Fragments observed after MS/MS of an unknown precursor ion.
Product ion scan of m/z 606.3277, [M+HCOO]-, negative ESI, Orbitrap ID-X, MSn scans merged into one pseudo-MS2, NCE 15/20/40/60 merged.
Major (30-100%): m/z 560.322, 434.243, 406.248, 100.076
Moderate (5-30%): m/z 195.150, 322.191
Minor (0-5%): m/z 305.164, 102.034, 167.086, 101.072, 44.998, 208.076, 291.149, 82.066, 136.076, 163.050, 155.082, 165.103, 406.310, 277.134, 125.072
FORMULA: C32H43N5O4
SMILES: CNC(C)C(=O)NC1CN(C(=O)CC(C)C)CCC2CCC(C(=O)NC(c3ccccc3)c3ccccc3)N2C1=O
